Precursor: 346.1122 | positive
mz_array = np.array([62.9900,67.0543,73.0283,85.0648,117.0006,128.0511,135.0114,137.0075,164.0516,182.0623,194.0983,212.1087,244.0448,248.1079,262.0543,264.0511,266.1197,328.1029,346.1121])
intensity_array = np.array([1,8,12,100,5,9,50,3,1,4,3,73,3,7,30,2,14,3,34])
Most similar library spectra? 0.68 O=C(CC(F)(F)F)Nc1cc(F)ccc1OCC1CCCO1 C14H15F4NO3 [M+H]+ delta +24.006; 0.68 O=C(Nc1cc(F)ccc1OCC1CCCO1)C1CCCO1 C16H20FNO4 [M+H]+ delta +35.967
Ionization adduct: [M+H]+
What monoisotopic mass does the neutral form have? 345.1046
MolecularFormula: C15H20FNO5S
Precursor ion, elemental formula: C15H21FNO5S+
Fragment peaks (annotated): 212.1087 C11H15FNO2+, 135.0114 C4H7O3S+, 85.0648 C5H9O+
Compute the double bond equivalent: 6
Structure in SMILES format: CS(=O)(=O)CCC(=O)Nc1cc(F)ccc1OCC1CCCO1
MS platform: Bruker timsTOF Pro 2
Which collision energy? 20 eV
Collision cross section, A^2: 176.5
